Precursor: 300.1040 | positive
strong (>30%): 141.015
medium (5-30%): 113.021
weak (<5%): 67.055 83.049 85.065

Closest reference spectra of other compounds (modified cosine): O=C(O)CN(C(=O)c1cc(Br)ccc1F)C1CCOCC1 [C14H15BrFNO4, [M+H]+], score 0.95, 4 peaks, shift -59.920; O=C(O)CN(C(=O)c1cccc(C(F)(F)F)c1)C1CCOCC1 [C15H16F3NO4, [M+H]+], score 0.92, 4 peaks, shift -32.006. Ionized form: [M+H]+. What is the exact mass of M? 299.0969. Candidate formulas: C14H15F2NO4 (-0.6 ppm), C12H23ClFNS2 (+7.6 ppm), C14H18FNO3S (-8.1 ppm); 40 CHNOPSFCl formulas within 10 ppm. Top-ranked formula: C14H15F2NO4. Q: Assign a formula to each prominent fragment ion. 141.015 C7H3F2O+; 113.021 C6H3F2+. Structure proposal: O=C(O)CN(C(=O)c1cc(F)ccc1F)C1CCOCC1. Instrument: Bruker timsTOF Pro 2. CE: 40 eV. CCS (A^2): 158.8.
